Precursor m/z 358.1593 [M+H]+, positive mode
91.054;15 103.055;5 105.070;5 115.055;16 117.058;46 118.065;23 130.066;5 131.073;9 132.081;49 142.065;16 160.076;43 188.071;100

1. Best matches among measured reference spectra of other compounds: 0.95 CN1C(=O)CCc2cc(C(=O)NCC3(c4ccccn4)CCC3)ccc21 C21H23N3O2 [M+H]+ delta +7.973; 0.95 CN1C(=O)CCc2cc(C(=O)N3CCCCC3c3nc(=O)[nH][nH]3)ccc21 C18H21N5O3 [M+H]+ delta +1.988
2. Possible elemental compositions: C19H23N3O2S (+2.6 ppm), C12H20FN9OS (+6.9 ppm), C16H24F5NS (-8.2 ppm); 65 CHNOPSFCl formulas within 10 ppm
3. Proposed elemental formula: C19H23N3O2S
4. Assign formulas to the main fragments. 188.071 C11H10NO2+, 160.076 C10H10NO+, 132.081 C9H10N+, 118.065 C8H8N+, 117.058 C8H7N+
5. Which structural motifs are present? amide; lactam; benzene ring; thiazole
6. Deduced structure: CN1C(=O)CCc2cc(C(=O)Nc3nc(CC(C)(C)C)cs3)ccc21
7. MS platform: Bruker timsTOF Pro 2
8. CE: 60 eV
9. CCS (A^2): 195.7
